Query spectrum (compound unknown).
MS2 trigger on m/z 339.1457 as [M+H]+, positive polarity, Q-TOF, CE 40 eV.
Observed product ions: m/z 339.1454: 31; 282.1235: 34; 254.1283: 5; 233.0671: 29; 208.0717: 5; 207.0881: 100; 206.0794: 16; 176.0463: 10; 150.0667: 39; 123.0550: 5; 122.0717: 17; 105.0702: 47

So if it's [M+H]+, the molecule itself is 339.1457 - 1.0073 = 338.1384 Da.
10 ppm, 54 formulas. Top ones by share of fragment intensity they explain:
C11H18N10OS -0.5 ppm, 98%
C13H21F3N4OS -1.2 ppm, 100%
C18H18N4O3 +1.6 ppm, 100%
C12H19N8O2P +4.6 ppm, 100%
C11H15FN10O2 +6.1 ppm, 100%
Candidate C18H18N4O3 preferred (+1.6 ppm, RDBE 12); candidates such as C12H19N8O2P achieve the same coverage only with more heteroatom kinds.
Peak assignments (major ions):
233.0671 C10H9N4O3+, loss of C8H10
207.0881 C9H11N4O2+, loss of C9H8O
176.0463 C8H6N3O2+, loss of C10H13NO
150.0667 C7H8N3O+, loss of C11H11NO2
105.0702 C8H9+, loss of C10H10N4O3
Substructure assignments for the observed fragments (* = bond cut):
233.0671 *C(=O)Nc1cnc2c(c1)c(=O)n(C)c(=O)n2C
207.0881 *Nc1cnc2c(c1)c(=O)n(C)c(=O)n2C
105.0702 *C(C)c1ccccc1
Identification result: N-{1,3-dimethyl-2,4-dioxo-1H,2H,3H,4H-pyrido[2,3-d]pyrimidin-6-yl}-2-phenylpropanamide (C18H18N4O3) with SMILES CC(C(=O)Nc1cnc2c(c1)c(=O)n(C)c(=O)n2C)c1ccccc1.
